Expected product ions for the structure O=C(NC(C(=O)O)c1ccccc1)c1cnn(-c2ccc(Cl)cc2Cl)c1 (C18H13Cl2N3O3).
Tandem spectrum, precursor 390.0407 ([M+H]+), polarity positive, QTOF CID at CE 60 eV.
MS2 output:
**MODERATE** 147.9946, 175.0064 [C9H4ClN2+], 210.9823 [C9H5Cl2N2+], 211.9672
**INTENSE** 144.9605 [C6H3Cl2+], 171.9715, 176.0141, 183.9713, 204.0083, 238.9776 [C10H5Cl2N2O+]
Collision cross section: 193.5
